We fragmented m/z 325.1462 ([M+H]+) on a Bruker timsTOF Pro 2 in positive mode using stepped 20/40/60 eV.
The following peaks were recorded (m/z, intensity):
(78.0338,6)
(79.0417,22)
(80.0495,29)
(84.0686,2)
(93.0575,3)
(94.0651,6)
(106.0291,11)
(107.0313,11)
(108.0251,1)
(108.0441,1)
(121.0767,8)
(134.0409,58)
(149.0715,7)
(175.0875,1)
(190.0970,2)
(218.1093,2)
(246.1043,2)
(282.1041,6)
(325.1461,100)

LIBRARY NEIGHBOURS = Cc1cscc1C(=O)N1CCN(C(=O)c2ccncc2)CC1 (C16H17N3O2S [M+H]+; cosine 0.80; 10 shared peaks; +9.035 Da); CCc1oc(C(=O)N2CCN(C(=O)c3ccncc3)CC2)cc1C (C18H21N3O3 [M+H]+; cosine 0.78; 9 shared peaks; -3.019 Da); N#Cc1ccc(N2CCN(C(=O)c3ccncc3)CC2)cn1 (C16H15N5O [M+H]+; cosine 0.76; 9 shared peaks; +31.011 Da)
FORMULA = C18H17FN4O
PRECURSOR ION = C18H18FN4O+
NAME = 2-fluoro-5-{[4-(pyridine-4-carbonyl)piperazin-1-yl]methyl}benzonitrile
SMILES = N#Cc1cc(CN2CCN(C(=O)c3ccncc3)CC2)ccc1F
